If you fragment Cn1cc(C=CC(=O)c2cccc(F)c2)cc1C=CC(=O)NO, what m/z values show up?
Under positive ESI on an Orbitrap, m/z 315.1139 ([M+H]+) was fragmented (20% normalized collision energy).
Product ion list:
• 123.0240:429 = C7H4FO+
• 144.0444:41
• 175.0868:52 = C10H11N2O+
• 237.0954:27 = C16H12FN+
• 267.0696:36 = C16H10FNO2+
• 282.0935:999 = C17H13FNO2+
• 315.1153:149 = C17H16FN2O3+
